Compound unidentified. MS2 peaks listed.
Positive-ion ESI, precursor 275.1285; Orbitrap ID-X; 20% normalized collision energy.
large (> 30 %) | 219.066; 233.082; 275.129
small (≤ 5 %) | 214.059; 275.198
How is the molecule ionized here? [M+H]+
Assigned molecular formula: C16H18O4
Compound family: Coumarins and derivatives
Which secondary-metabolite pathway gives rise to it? Shikimates and Phenylpropanoids; Coumarins; Simple coumarins
Can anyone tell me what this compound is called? Rutacultin
Proposed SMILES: C=CC(C)(C)c1cc2cc(OC)c(OC)cc2oc1=O
